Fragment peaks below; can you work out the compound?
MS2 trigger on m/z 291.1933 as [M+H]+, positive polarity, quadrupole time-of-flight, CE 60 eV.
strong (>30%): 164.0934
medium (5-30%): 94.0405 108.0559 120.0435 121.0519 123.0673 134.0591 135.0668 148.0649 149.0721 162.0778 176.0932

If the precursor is [M+H]+, then M = 291.1933 - 1.0073 = 290.1860 Da.
Q: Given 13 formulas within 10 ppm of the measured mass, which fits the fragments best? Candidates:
C14H22N6O +1.8 ppm, 100%
C12H27N4O2P -3.9 ppm, 69%
C13H27ClN4O -4.5 ppm, 69%
Formula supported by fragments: C14H22N6O, +1.8 ppm, RDBE 7.
Breaking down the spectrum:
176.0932 C8H10N5+, loss of C6H13NO
164.0934 C7H10N5+, loss of C7H13NO
162.0778 C7H8N5+, loss of C7H15NO
135.0668 C6H7N4+, loss of C8H16N2O
121.0519 C5H5N4+, loss of C9H18N2O
Which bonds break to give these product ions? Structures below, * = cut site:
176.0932 *Cn1cnc2c(N(C)C)ncnc21
164.0934 *n1cnc2c(N(C)C)ncnc21
162.0778 *n1cnc2c(N(C)C)ncnc21
135.0668 *Cn1cnc2c(*)ncnc21
Matched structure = 2-[6-(dimethylamino)-9H-purin-9-yl]-N-(2,2-dimethylpropyl)acetamide, C14H22N6O, CN(C)c1ncnc2c1ncn2CC(=O)NCC(C)(C)C
